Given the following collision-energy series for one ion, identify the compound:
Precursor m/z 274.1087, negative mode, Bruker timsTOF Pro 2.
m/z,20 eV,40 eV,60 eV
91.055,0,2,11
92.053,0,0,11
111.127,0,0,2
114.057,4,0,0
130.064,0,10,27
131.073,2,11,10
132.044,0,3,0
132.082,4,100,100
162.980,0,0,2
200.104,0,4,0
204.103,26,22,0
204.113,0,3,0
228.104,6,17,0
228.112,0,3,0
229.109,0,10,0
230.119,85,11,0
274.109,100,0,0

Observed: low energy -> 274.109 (C15H16NO4-) base peak; high energy -> 132.082 (C9H10N-) base peak.
adduct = [M-H]-
formula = C15H17NO4
smiles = O=C(Nc1ccc(C2CC2C(=O)O)cc1)C1CCOC1
